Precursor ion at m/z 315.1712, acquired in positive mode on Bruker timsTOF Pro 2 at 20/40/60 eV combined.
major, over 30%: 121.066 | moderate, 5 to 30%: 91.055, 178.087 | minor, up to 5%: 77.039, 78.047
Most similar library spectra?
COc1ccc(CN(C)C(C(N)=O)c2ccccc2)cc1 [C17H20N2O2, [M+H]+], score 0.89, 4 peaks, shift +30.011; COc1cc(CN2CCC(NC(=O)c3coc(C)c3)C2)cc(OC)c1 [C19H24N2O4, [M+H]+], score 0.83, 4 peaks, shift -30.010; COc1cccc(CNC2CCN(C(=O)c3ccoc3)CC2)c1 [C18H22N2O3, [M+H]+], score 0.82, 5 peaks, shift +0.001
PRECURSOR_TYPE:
[M+H]+
Which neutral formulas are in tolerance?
C11H22N8OS (+0.6 ppm), C10H24ClFN6O2 (+1.9 ppm), C18H22N2O3 (+2.8 ppm), C10H26N4O5S (+4.9 ppm); 35 CHNOPSFCl formulas within 10 ppm
What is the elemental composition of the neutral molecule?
C18H22N2O3
MS2 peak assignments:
178.087 C10H12NO2+, 121.066 C8H9O+, 91.055 C7H7+, 78.047 C6H6+, 77.039 C6H5+
Functional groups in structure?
methoxy, urea, benzene ring
Report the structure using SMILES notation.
COc1ccc(CNC(=O)N(C)Cc2cccc(OC)c2)cc1
